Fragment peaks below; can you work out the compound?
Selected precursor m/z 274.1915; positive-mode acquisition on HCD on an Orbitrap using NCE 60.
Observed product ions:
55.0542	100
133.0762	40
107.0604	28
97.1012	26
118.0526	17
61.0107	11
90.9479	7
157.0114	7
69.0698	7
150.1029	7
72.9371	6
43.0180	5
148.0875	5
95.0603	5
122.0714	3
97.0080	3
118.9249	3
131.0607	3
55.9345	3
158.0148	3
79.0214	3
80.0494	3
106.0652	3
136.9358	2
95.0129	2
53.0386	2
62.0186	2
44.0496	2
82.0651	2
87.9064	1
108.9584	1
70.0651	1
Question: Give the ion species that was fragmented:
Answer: [M+H]+
Question: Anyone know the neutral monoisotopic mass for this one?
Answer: 273.1841
Question: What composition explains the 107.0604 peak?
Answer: C6H7N2+
Question: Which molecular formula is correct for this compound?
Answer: C16H23N3O
Question: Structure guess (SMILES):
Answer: CC1(C)CCC(C(=O)NC2(c3ncccn3)CCC2)C1
